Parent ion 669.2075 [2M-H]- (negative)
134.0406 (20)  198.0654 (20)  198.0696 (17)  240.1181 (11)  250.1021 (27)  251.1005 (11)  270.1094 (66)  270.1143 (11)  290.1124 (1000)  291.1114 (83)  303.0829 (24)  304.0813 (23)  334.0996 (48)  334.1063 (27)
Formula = C16H15F2N3O3
Precursor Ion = C32H29F4N6O6-
Smiles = CC1C(C(=O)NCc2cccc(-n3ccc(C(=O)O)n3)c2)C1(F)F
Instrument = Bruker timsTOF Pro 2
Collision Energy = 40 eV
Ccs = 241.3
